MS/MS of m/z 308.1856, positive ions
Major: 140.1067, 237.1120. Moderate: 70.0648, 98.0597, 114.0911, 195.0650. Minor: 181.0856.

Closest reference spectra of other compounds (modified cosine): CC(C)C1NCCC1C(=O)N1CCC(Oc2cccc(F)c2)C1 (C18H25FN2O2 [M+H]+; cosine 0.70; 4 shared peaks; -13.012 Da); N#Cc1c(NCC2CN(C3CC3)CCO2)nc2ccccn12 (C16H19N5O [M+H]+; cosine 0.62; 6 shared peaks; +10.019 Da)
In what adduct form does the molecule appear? [M+H]+
Formula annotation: C17H25NO4
Q: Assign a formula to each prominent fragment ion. 237.1120 C13H17O4+, 195.0650 C10H11O4+, 140.1067 C8H14NO+
What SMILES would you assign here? COc1cc(OC)c(C(=O)CCCN2CCCC2)c(OC)c1
Chemical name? Buflomedil
Instrument: Orbitrap ID-X
CE: 30% (normalized)
